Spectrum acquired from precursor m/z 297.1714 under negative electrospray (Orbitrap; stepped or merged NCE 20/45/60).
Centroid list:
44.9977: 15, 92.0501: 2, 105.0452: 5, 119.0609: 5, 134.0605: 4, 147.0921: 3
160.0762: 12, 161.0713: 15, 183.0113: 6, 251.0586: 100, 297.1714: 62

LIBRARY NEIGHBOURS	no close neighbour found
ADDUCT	[M-H]-
CANDIDATE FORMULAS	C16H26O5 (+2.2 ppm), C17H22N4O (-2.3 ppm), C10H19FN10 (+2.9 ppm), C9H24ClFN8 (-3.3 ppm); 9 CHNOPSFCl formulas within 5 ppm
FORMULA	C17H22N4O
PRECURSOR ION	C17H21N4O-
FRAGMENTS	161.0713 C9H9N2O-, 160.0762 C10H10NO-, 147.0921 C9H11N2-, 134.0605 C8H8NO-, 119.0609 C7H7N2-, 105.0452 C6H5N2-
SMILES	CC(=O)Nc1cccc(C(C)NCc2cnc3n2CCC3)c1
